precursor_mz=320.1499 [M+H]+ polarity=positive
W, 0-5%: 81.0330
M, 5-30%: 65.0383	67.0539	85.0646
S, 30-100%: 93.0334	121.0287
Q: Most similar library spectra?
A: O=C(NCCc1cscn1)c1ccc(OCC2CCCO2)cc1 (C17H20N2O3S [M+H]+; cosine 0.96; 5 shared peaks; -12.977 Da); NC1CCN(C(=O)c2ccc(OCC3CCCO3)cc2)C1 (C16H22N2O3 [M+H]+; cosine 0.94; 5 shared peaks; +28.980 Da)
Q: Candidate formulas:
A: C17H21NO5 (+2.0 ppm), C12H22ClN5O3 (+4.7 ppm), C11H23F2NO7 (-5.1 ppm), C11H22N5O4P (+5.3 ppm), C7H20ClF2N9O (-6.6 ppm); 34 CHNOPSFCl formulas within 10 ppm
Q: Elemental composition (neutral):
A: C17H21NO5
Q: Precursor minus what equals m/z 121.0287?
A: C10H17NO3
Q: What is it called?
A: (2R)-1-{4-[(oxolan-2-yl)methoxy]benzoyl}pyrrolidine-2-carboxylic acid
Q: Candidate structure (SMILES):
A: O=C(O)C1CCCN1C(=O)c1ccc(OCC2CCCO2)cc1
Q: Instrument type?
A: Bruker timsTOF Pro 2
Q: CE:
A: 60 eV
Q: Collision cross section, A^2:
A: 179.4
